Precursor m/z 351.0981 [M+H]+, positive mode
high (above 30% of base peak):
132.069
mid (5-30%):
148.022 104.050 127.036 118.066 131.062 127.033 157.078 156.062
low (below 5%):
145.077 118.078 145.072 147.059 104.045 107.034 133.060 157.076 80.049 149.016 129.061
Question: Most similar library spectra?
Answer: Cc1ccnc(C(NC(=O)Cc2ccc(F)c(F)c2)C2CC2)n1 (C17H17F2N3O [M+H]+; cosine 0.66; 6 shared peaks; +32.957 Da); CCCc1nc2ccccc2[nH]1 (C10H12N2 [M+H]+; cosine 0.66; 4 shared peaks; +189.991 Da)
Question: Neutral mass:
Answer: 350.0901
Question: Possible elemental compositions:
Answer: C17H16F2N2O2S (+2.2 ppm), C22H13F3O (-2.9 ppm), C9H21ClFN4O5P (-4.0 ppm), C13H19ClN2O7 (+7.8 ppm); 117 CHNOPSFCl formulas within 10 ppm
Question: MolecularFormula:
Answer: C17H16F2N2O2S
Question: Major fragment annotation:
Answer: 127.036 C7H5F2+
Question: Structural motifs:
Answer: aniline nitrogen; sulfonamide; benzene ring; indole; aryl fluoride
Question: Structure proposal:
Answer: CCN(c1ccc2[nH]ccc2c1)S(=O)(=O)Cc1c(F)cccc1F
Question: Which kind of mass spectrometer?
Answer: Bruker timsTOF Pro 2
Question: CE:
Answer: 60 eV
Question: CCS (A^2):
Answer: 167.3
